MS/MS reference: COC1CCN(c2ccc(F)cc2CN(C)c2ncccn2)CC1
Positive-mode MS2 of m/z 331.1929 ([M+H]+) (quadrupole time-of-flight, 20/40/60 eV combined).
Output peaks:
109.046 20 C7H6F+
136.057 42 C8H7FN+
148.057 12 C9H7FN+
149.064 12 C9H8FN+
164.088 42 C10H11FN+
190.104 100 C12H13FN+
222.130 96 C13H17FNO+
Collision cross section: 172.1
